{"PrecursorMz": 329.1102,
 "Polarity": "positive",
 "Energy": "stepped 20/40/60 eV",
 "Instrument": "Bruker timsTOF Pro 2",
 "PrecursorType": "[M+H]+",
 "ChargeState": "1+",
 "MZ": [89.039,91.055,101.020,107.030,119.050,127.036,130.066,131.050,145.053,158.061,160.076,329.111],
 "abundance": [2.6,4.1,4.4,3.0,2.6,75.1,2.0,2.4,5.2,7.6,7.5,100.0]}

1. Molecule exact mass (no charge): 328.1023
2. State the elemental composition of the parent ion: C18H15F2N2O2+
3. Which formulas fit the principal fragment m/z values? 160.076 C10H10NO+; 145.053 C9H7NO+; 127.036 C7H5F2+; 91.055 C7H7+
4. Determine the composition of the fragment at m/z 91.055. C7H7+
5. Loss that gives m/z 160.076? C8H5F2NO
6. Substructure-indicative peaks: 91.055 = benzyl/tropylium
7. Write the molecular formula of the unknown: C18H14F2N2O2
8. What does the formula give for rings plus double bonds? 12
9. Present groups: amide, benzene ring, pyridine, aryl fluoride
10. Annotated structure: c1cccc2cc(C(=O)NCc3ccc(F)c(F)c3)n(C)c(=O)c12
